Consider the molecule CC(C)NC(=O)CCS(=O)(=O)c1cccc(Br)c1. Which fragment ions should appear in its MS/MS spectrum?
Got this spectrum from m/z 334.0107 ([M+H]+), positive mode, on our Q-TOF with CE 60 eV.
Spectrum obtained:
m/e|norm. int.|assignment
68.980|33|
69.987|73|
72.044|97|C3H6NO+
75.022|21|C6H3+
76.030|24|C6H4+
94.997|70|C5H3S+
96.003|1000|C5H4S+
114.092|40|C6H12NO+
123.998|49|C6H4OS+
130.950|43|
154.950|298|C6H4Br+
160.945|35|
174.922|352|C5H4BrS+
202.916|172|C6H4BrOS+
CCS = 168.9
